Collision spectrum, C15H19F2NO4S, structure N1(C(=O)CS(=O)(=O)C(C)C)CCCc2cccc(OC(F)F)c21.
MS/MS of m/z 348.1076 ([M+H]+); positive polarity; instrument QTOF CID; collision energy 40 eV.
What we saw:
[160.0763,100%], [241.0912,35%], [132.0812,35%] C9H10N+, [221.0849,34%], [180.0823,27%] C10H11FNO+, [179.0745,18%], [174.0919,15%] C11H12NO+, [104.0500,11%], [132.0448,11%], [158.0604,11%] C10H8NO+, [190.0866,8%] C11H12NO2+, [178.0669,8%]
